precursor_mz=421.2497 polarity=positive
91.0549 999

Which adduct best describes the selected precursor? [M+H]+
Neutral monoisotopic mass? 420.2413
Neutral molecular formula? C26H32N2O3
Assigned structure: O=C(c1ccc(OCc2ccccc2)cc1)N1CCC(C(=O)N2CCCCCC2)CC1
Instrument: Bruker timsTOF Pro 2
Collision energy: 60 eV
CCS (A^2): 212.7
